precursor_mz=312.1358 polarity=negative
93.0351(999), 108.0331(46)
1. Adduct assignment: [M-H]-
2. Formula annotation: C17H19N3O3
3. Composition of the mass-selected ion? C17H18N3O3-
4. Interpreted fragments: 108.0331 C5H4N2O-, 93.0351 C6H5O-
5. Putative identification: 5-(4-phenoxypiperidine-1-carbonyl)-1H-pyrrole-3-carboxamide
6. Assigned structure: NC(=O)c1c[nH]c(C(=O)N2CCC(Oc3ccccc3)CC2)c1
7. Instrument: Bruker timsTOF Pro 2
8. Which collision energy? 60 eV
9. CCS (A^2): 184.7
